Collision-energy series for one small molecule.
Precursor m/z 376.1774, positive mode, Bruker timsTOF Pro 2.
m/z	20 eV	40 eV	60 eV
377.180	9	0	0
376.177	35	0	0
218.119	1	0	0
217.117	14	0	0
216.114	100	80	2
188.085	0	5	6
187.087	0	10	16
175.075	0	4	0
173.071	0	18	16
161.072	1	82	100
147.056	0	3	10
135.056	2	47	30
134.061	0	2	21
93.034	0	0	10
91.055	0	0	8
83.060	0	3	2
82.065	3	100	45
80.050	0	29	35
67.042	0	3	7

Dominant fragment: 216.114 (C12H14N3O+) at low energy, 161.072 (C9H9N2O+) at high energy.
adduct: [M+H]+
fragments: 216.114 C12H14N3O+; 187.087 C11H11N2O+; 173.071 C10H9N2O+; 161.072 C9H9N2O+; 147.056 C8H7N2O+; 135.056 C7H7N2O+; 82.065 C5H8N+; 80.050 C5H6N+
formula: C21H21N5O2
smiles: Cc1ccc(-c2noc(CN3CCN(c4nc5ccccc5o4)CC3)n2)cc1
